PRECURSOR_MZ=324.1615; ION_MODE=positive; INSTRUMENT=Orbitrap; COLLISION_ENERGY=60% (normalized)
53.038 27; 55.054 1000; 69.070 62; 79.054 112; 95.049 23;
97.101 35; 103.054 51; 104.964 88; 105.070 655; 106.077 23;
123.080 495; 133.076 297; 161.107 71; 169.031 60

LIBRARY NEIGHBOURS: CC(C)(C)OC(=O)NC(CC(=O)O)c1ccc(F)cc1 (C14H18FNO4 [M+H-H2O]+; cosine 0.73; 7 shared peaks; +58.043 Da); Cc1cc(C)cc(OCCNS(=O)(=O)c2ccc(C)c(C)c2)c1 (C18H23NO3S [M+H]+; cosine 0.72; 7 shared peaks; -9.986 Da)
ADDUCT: [M+H]+
NEUTRAL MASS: 323.1555
FORMULA: C17H25NO3S
PRECURSOR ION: C17H26NO3S+
FRAGMENTS: 123.080 C8H11O+, 105.070 C8H9+, 104.964 C2HO3S+, 79.054 C6H7+, 55.054 C4H7+
GROUPS: amide; sulfone; benzene ring
SMILES: Cc1ccc(S(=O)(=O)CC(=O)NC2CCCCCC2)cc1C
